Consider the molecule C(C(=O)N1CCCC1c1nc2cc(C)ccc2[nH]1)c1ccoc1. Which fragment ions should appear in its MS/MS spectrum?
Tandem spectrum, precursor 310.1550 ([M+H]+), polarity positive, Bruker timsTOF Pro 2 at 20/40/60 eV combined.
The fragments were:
Intense (30-100%) | 170.085 185.108 310.156
Moderate (5-30%) | 70.066 133.077 169.077 183.092 202.135
Faint (0-5%) | 81.035 106.066 145.077 146.084 155.061 173.108
CCS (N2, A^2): 174.9
